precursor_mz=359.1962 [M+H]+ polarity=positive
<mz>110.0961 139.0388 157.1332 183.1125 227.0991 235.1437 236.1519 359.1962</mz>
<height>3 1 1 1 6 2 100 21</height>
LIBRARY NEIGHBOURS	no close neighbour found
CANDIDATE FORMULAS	C18H28F2N2OS (-0.3 ppm), C20H26N2O4 (-0.9 ppm), C15H29F3N2O2S (-3.5 ppm); 27 CHNOPSFCl formulas within 5 ppm
FORMULA	C20H26N2O4
PRECURSOR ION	C20H27N2O4+
FRAGMENTS	236.1519 C13H20N2O2+
SMILES	COc1ccccc1OCc1ccc(C(=O)NCC2CCCN(C)C2)o1
INSTRUMENT	Orbitrap ID-X
COLLISION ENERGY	20% (normalized)
